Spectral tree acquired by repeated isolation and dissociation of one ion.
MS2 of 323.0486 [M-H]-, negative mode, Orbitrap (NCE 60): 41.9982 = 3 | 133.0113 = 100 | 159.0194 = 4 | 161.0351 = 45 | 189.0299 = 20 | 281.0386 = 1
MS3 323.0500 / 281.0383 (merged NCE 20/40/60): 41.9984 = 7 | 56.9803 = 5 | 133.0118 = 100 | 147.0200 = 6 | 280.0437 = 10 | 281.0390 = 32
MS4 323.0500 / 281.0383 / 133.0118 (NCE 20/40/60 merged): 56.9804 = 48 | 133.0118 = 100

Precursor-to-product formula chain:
C17H11N2O3S-, minus C2H2O gives C15H9N2O2S-, minus C7H4N2O2 gives C8H5S-
{"formula": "C17H12N2O3S", "smiles": "O=C1COc2ccc(NC(=O)c3cc4ccccc4s3)cc2N1", "name": "N-(3-oxo-3,4-dihydro-2H-1,4-benzoxazin-6-yl)-1-benzothiophene-2-carboxamide"}
